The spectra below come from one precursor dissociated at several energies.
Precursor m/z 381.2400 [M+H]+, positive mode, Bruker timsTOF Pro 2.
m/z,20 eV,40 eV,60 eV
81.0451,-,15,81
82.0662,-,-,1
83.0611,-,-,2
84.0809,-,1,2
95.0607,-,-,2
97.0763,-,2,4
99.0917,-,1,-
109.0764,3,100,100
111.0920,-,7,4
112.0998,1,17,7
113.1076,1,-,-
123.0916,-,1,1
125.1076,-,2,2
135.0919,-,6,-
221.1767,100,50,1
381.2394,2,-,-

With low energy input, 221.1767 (C12H21N4+) is the prominent product ion; with high energy input, 109.0764 (C6H9N2+) is.
Peak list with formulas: 221.1767 C12H21N4+; 112.0998 C6H12N2+; 109.0764 C6H9N2+; 81.0451 C4H5N2+. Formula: C21H28N6O. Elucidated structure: CCn1nccc1CN1CCN(C(C)c2nc(-c3ccc(C)cc3)no2)CC1.
